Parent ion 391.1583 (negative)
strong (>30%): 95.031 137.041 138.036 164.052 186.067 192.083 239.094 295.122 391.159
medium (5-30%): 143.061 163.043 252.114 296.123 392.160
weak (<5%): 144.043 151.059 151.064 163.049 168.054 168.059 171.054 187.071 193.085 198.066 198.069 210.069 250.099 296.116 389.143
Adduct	[M-H]-
Candidate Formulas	C22H21FN4O2 (+1.8 ppm), C20H26FN2O3P (-2.4 ppm), C14H26ClFN8S (-4.6 ppm); 117 CHNOPSFCl formulas within 10 ppm
Formula	C22H21FN4O2
Precursor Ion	C22H20FN4O2-
Fragments	295.122 C16H15N4O2-, 239.094 C13H11N4O-, 192.083 C11H11FNO-, 186.067 C10H8N3O-, 164.052 C9H7FNO-, 138.036 C7H5FNO-, 137.041 C8H6FO-, 95.031 C6H4F-
Smiles	O=C(NC1CCN(C(=O)c2ccc(-n3ccnc3)cc2)CC1)c1ccc(F)cc1
Name	4-fluoro-N-{1-[4-(1H-imidazol-1-yl)benzoyl]piperidin-4-yl}benzamide
Instrument	Bruker timsTOF Pro 2
Collision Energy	40 eV
Ccs	206.9
